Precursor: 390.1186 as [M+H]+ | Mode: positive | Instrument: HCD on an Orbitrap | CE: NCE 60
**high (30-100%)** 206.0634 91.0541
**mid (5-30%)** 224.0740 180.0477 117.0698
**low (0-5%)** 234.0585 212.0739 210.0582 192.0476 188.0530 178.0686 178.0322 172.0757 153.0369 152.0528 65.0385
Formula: C20H23NO3S2
Smiles: COC(=O)c1c(NC(=O)C(C)SCc2ccccc2)sc2c1CCCC2
Name: methyl 2-{[2-(benzylsulfanyl)propanoyl]amino}-4,5,6,7-tetrahydro-1-benzothiophene-3-carboxylate
